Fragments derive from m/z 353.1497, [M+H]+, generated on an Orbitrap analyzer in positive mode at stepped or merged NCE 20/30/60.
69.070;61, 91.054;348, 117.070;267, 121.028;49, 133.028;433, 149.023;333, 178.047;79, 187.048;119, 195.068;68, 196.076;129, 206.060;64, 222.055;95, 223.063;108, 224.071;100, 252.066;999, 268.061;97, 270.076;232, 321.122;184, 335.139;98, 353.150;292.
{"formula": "C20H20N2O4", "fragments": "252.066 C15H10NO3+, 133.028 C8H5O2+, 91.054 C7H7+", "smiles": "O=C(O)c1cccc(C(=O)Nc2cccc(C(=O)N3CCCCC3)c2)c1"}
